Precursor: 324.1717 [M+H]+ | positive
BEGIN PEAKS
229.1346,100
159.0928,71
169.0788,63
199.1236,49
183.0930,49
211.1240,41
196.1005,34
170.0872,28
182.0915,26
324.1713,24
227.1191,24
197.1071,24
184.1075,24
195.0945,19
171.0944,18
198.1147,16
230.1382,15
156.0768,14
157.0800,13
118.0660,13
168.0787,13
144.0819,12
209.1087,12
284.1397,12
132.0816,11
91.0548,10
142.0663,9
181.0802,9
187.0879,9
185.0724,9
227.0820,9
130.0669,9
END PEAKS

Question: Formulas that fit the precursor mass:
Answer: C19H21N3O2 (+3.2 ppm), C16H25ClF3N (+5.1 ppm), C14H27FNO4P (-5.4 ppm), C16H22F5N (-8.7 ppm); 27 CHNOPSFCl formulas within 10 ppm
Question: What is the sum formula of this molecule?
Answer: C19H21N3O2
Question: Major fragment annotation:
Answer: 229.1346 C14H17N2O+, 211.1240 C14H15N2+, 199.1236 C13H15N2+, 196.1005 C13H12N2+, 183.0930 C12H11N2+, 182.0915 C8H12N3O2+, 169.0788 C11H9N2+, 159.0928 C10H11N2+
Question: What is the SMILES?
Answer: CC#CCNC(=O)C1CCOC1c1ccnn1-c1ccccc1C
Question: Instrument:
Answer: Bruker timsTOF Pro 2
Question: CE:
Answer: 40 eV
Question: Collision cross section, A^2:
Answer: 180.8
